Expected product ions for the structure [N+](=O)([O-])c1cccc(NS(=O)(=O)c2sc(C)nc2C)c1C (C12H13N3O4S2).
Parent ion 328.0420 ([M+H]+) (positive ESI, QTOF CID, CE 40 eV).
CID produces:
70.996 7
72.003 17
106.065 4 C7H8N+
107.061 4 C6H7N2+
113.030 100 C5H7NS+
115.026 6
135.056 5 C7H7N2O+
Ion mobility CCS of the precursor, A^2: 168.0
